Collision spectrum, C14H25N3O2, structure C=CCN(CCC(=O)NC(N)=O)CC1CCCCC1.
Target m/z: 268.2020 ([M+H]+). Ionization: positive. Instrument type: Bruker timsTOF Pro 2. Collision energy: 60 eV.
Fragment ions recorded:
84.0808 (100) [C5H10N+]; 95.0859 (14) [C7H11+]; 97.1004 (10) [C7H13+]; 72.0444 (10) [C3H6NO+]; 69.0702 (8) [C5H9+]; 67.0538 (6) [C5H7+]; 70.0649 (5) [C4H8N+]; 82.0643 (3) [C5H8N+]
93.0699 (3) [C7H9+]; 91.0541 (2) [C7H7+]
